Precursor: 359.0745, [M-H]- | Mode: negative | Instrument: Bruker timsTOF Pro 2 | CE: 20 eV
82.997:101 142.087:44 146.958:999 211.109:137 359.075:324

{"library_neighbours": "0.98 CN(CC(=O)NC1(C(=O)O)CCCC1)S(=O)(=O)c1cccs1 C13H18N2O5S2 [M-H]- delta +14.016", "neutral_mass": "360.0814", "formula": "C14H20N2O5S2", "groups": "carboxylic acid; amide; sulfonamide; thiophene", "smiles": "O=S(=O)(c1cccs1)N(C)CC(=O)NC1(C(=O)O)CCCCC1", "name": "1-[2-(N-methylthiophene-2-sulfonamido)acetamido]cyclohexane-1-carboxylic acid"}
